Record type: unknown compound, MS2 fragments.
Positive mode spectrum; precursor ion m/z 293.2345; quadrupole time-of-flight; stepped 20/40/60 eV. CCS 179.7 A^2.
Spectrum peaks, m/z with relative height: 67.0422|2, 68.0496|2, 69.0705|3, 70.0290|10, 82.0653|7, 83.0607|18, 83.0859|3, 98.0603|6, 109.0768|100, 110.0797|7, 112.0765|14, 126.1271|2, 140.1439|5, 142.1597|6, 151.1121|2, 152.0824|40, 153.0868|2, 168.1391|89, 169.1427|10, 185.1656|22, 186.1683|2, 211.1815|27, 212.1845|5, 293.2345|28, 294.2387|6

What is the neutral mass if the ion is [M+H]+? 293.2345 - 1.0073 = 292.2272 Da.
7 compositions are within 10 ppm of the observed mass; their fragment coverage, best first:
C16H28N4O +3.1 ppm, 91%
C9H25FN10 +8.4 ppm, 12%
C13H29FN4O2 -0.8 ppm, 10%
C14H33N2O2P -2.5 ppm, 10%
C13H32N4OS -8.4 ppm, 10%
m/z 168.1391 is explained by C16H28N4O as C10H18NO+; no subformula of C9H25FN10 matches it.
Fragment-based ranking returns C16H28N4O; error = +3.1 ppm, RDBE = 5.
What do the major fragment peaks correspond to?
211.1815 C12H23N2O+, loss of C4H6N2
185.1656 C10H21N2O+, loss of C6H8N2
168.1391 C10H18NO+, loss of C6H11N3
152.0824 C7H10N3O+, loss of C9H19N
109.0768 C6H9N2+, loss of C10H20N2O
Annotated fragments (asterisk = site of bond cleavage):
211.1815 *C(C)NC(=O)N1CCCCC1CC(C)C
185.1656 *NC(=O)N1CCCCC1CC(C)C
168.1391 *C(=O)N1CCCCC1CC(C)C
152.0824 *C(=O)NC(C)c1cnn(C)c1
The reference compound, CC(C)CC1CCCCN1C(=O)NC(C)c1cnn(C)c1, has the formula C16H28N4O.
